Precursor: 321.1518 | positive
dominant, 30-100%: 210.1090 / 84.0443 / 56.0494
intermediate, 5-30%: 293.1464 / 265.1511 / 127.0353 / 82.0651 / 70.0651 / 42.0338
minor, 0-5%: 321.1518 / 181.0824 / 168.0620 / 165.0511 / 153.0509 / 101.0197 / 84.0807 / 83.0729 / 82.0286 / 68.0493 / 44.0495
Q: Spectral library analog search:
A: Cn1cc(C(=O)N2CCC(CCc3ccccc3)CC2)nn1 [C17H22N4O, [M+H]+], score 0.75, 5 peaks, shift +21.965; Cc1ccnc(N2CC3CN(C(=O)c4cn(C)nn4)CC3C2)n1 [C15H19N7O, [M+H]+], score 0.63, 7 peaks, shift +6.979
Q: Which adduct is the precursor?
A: [M+H]+
Q: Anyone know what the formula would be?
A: C16H18F2N4O
Q: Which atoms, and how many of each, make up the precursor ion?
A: C16H19F2N4O+
Q: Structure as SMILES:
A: Cn1cc(C(=O)N2CCC(Cc3ccc(F)c(F)c3)CC2)nn1
Q: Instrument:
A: Orbitrap ID-X, MSn scans merged into one pseudo-MS2
Q: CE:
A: merged NCE 20/30/40/60
